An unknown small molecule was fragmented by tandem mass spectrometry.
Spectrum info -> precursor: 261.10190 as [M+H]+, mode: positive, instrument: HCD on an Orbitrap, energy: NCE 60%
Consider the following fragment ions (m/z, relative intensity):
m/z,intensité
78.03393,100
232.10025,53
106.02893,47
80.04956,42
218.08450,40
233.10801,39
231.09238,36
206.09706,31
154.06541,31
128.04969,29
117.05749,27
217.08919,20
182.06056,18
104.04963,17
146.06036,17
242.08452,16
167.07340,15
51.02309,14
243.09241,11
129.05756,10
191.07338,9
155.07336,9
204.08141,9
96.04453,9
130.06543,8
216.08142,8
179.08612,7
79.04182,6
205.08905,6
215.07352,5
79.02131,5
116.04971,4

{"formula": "C17H12N2O", "class": "Quinolines and derivatives", "smiles": "O=C(C=Cc1ccc2ccccc2n1)c1ccncc1"}
